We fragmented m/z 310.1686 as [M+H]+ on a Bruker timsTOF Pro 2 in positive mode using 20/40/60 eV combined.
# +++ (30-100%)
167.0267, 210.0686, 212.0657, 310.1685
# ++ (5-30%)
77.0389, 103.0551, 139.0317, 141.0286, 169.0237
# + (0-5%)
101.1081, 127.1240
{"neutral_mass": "309.1608", "precursor_ion": "C16H25ClN3O+", "fragments": "210.0686 C11H13ClNO+, 167.0267 C9H8ClO+, 139.0317 C8H8Cl+, 127.1240 C7H15N2+, 103.0551 C8H7+, 101.1081 C5H13N2+, 77.0389 C6H5+", "diagnostic_ions": "77.0389 = phenyl", "formula": "C16H24ClN3O", "rdbe": "6", "groups": "amide; tertiary amine; benzene ring; piperazine; aryl chloride", "smiles": "Cc1cc(Cl)c(C(=O)NCCN2CCN(C)CC2)cc1C"}
